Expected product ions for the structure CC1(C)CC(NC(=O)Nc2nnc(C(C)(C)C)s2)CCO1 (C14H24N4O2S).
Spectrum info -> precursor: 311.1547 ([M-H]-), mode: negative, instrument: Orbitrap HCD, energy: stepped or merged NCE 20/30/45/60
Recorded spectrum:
peaks <- data.frame(masses = c(41.0141, 57.9752, 72.9861, 156.0595, 183.0118, 311.1548),
  heights = c(8, 19, 21, 100, 4, 47),
  label = c("CHN2-", NA, NA, "C6H10N3S-", NA, "C14H23N4O2S-"))
